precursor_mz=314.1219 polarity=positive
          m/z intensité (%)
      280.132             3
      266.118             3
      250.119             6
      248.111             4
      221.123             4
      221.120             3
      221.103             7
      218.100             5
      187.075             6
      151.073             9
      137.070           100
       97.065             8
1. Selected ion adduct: [M+Na]+
2. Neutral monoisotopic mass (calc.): 291.1331
3. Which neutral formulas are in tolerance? C11H19F2N5S (-0.8 ppm), C9H21F3N3O2P (+1.1 ppm), C8H18ClN9O (+1.4 ppm), C13H17N5O3 (-1.6 ppm), C12H21NO7 (+3.0 ppm); 17 CHNOPSFCl formulas within 10 ppm
4. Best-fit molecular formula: C13H17N5O3
5. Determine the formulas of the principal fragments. 137.070 C7H9N2O+
6. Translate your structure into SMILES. Cc1nn(C)c(C)c1C(=O)N1CCOCC1c1ncon1
7. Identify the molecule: 3-(1,2,4-oxadiazol-3-yl)-4-(1,3,5-trimethyl-1H-pyrazole-4-carbonyl)morpholine
8. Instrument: Bruker timsTOF Pro 2
9. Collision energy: 40 eV
10. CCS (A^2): 175.3
